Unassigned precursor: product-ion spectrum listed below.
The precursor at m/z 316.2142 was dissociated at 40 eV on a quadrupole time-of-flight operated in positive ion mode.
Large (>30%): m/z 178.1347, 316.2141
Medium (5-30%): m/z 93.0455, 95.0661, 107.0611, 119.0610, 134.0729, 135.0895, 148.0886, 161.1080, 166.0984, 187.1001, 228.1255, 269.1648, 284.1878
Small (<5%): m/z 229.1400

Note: [M+H]+ assumed; M = 316.2142 - 1.0073 = 315.2069 Da.
10 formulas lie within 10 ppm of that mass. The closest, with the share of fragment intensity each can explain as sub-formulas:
C14H26FN5O2 -0.4 ppm, 74%
C15H30N3O2P -2.0 ppm, 64%
C9H27ClFN9 +2.3 ppm, 42%
C17H25N5O +3.2 ppm, 83%
C14H29N5OS -7.5 ppm, 53%
C17H25N5O explains the most fragment signal, so it is taken as the formula (+3.2 ppm, 8 rings plus double bonds).
So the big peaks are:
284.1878 C16H22N5+, loss of methanol (CH4O)
228.1255 C12H14N5+, loss of C5H12O
178.1347 C10H16N3+, loss of C7H10N2O
166.0984 C8H12N3O+, loss of C9H14N2
161.1080 C10H13N2+, loss of C7H13N3O
148.0886 C8H10N3+, loss of C9H16N2O
107.0611 C6H7N2+, loss of C11H19N3O
Q: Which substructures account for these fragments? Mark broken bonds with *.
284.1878 *Cc1nc(C)cc(N2CC(c3cnn(C)c3)C(C)(C)C2)n1
178.1347 *N1CC(c2cnn(C)c2)C(C)(C)C1
161.1080 *CC(c1cnn(C)c1)C(C)(C)C*
It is 4-[3,3-dimethyl-4-(1-methyl-1H-pyrazol-4-yl)pyrrolidin-1-yl]-2-(methoxymethyl)-6-methylpyrimidine, C17H25N5O; SMILES string COCc1nc(C)cc(N2CC(c3cnn(C)c3)C(C)(C)C2)n1.
